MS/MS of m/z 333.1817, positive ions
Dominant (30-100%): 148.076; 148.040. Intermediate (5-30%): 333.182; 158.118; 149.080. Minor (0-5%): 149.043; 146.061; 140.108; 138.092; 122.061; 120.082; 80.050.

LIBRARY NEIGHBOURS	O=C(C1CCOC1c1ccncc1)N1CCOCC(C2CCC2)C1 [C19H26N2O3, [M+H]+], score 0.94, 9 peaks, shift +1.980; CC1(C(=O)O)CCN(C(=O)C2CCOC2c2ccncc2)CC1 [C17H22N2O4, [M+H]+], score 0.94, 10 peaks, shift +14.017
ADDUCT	[M+H]+
FORMULA	C18H24N2O4
FRAGMENTS	158.118 C8H16NO2+; 148.076 C9H10NO+; 148.040 C8H6NO2+; 140.108 C8H14NO+
SMILES	O=C(O)CCC1CCN(C(=O)C2CCOC2c2ccncc2)CC1
INSTRUMENT	Bruker timsTOF Pro 2
COLLISION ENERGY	40 eV
CCS	174.4
